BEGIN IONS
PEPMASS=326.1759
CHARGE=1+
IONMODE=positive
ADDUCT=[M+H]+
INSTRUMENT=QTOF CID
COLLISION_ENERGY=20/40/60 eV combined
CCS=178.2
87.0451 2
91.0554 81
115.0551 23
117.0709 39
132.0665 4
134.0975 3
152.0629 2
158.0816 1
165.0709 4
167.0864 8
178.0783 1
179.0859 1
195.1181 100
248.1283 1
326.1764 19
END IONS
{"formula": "C20H23NO3", "precursor_ion": "C20H24NO3+", "smiles": "CC(NC(=O)C1COCCO1)C(c1ccccc1)c1ccccc1"}
